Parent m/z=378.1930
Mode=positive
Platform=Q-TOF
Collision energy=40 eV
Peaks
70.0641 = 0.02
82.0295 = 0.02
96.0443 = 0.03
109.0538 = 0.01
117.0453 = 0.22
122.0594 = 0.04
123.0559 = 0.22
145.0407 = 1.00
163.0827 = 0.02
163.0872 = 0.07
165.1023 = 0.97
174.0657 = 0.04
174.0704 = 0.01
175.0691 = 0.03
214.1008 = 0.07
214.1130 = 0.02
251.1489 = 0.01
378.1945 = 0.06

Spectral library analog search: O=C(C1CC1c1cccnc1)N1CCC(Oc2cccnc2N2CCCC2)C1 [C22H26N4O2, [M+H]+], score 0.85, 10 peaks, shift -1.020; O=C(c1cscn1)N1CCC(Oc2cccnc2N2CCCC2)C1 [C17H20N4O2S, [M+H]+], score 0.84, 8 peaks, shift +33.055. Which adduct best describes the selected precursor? [M+H]+. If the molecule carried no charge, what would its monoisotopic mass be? 377.1852. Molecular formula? C21H23N5O2. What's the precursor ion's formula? C21H24N5O2+. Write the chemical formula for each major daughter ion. 174.0657 C9H8N3O+; 165.1023 C9H13N2O+; 163.0872 C9H11N2O+; 145.0407 C8H5N2O+; 123.0559 C6H7N2O+; 122.0594 C7H8NO+; 117.0453 C7H5N2+. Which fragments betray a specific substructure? 70.0641 = pyrrolinium (proline/pyrrolidine immonium). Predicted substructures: amide; pyridine; pyrrolidine; imidazole. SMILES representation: O=C(c1ccn2cncc2c1)N1CCC(Oc2cccnc2N2CCCC2)C1.
